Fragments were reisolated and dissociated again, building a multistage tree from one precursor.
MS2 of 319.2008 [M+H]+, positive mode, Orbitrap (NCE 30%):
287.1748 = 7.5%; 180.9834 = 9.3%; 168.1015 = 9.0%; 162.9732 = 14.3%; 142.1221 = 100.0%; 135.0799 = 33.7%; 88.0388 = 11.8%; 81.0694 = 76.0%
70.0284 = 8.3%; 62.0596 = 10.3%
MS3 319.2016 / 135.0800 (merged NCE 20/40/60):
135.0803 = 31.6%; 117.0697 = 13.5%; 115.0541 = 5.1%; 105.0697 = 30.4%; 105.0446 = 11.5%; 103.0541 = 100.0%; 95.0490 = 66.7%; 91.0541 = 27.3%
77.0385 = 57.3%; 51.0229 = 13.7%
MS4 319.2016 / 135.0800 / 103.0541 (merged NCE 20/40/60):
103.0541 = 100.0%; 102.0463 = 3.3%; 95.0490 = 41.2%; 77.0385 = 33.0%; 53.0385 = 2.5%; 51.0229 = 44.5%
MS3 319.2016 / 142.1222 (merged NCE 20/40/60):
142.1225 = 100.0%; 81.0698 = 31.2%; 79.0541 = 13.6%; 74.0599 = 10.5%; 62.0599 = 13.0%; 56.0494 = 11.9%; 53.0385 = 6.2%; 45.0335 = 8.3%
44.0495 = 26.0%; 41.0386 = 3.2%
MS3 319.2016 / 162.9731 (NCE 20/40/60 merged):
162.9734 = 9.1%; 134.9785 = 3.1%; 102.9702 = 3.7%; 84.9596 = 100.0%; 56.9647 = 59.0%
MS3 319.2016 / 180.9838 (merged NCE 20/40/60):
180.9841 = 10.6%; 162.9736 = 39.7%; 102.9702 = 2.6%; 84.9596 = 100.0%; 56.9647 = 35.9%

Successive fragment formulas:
C18H27N2O3+, minus C9H16N2O2 gives C9H11O+, minus CH4O gives C8H7+
C18H27N2O3+, minus C10H11NO2 gives C8H16NO+
Determine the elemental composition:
C18H26N2O3
Identify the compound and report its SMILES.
COCC(NC(=O)N1CCOCC2(CCC2)C1)c1ccccc1
